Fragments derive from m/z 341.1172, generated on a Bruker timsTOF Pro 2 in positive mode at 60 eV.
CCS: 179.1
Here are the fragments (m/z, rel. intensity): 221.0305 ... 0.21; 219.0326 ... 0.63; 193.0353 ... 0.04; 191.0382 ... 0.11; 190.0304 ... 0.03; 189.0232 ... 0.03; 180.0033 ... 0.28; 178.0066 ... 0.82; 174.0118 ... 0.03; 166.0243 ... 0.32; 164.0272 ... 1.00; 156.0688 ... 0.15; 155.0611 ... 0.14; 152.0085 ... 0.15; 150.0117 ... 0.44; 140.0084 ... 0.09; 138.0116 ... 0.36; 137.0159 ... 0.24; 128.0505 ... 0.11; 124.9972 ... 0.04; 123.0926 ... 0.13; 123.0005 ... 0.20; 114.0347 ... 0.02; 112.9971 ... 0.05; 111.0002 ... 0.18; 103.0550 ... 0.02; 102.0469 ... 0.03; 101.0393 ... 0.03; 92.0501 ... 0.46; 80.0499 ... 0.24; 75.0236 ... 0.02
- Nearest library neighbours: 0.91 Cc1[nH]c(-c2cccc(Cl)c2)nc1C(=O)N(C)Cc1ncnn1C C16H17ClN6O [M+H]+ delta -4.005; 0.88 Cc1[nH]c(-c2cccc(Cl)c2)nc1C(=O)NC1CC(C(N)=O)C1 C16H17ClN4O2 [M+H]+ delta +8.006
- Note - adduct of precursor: [M+H]+
- Which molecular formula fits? C18H17ClN4O
- Ion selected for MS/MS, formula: C18H18ClN4O+
- Top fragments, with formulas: 219.0326 C11H8ClN2O+, 191.0382 C10H8ClN2+, 156.0688 C10H8N2+, 155.0611 C10H7N2+, 123.0926 C7H11N2+, 111.0002 C6H4Cl+, 92.0501 C6H6N+, 80.0499 C5H6N+
- Functional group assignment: amide; benzene ring; pyridine; imidazole; aryl chloride
- Which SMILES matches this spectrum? Cc1[nH]c(-c2cccc(Cl)c2)nc1C(=O)N(C)Cc1ccccn1
